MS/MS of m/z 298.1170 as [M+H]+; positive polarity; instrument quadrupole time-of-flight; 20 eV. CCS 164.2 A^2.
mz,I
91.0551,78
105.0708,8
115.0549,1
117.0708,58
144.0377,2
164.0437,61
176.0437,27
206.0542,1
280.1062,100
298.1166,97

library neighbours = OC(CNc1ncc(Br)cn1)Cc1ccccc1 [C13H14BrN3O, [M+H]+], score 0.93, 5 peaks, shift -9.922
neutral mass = 297.1089
candidate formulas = C10H16N7O2P (-2.0 ppm), C14H14F3N3O (+2.8 ppm), C8H16FN5O6 (+4.2 ppm), C11H18F3N3OS (-8.6 ppm); 33 CHNOPSFCl formulas within 10 ppm
formula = C14H14F3N3O
precursor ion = C14H15F3N3O+
neutral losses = H2O (water) to 280.1062
groups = alcohol, benzene ring, pyrimidine, trifluoromethyl
smiles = OCC(Cc1ccccc1)Nc1nccc(C(F)(F)F)n1
